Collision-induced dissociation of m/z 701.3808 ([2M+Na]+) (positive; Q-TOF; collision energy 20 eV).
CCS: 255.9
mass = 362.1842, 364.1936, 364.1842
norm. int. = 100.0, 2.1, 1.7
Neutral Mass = 339.1947
Formula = C20H25N3O2
